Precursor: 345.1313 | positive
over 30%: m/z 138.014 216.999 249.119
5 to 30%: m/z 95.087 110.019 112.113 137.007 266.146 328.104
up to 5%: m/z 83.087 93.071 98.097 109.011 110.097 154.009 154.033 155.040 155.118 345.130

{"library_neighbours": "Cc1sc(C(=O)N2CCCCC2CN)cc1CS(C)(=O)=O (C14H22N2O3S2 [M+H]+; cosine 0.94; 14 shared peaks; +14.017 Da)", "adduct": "[M+H]+", "formula": "C15H24N2O3S2", "fragments": "266.146 C14H22N2OS+, 249.119 C14H19NOS+, 216.999 C8H9O3S2+, 138.014 C7H6OS+, 112.113 C7H14N+", "groups": "amide; sulfone; primary amine; piperidine; thiophene", "smiles": "Cc1sc(C(=O)N2CCCC(C)C2CN)cc1CS(C)(=O)=O", "instrument": "Bruker timsTOF Pro 2", "collision_energy": "40 eV", "ccs": "189.1"}
